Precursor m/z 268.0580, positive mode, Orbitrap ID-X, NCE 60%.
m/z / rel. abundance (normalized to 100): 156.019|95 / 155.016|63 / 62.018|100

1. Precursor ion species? [M+Na]+
2. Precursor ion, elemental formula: C13H11NNaO4+
3. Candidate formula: C13H11NO4
4. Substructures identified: carboxylic acid, methoxy, benzene ring, pyridine
5. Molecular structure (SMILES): COc1ccccc1-c1ccc(C(=O)O)c(=O)[nH]1
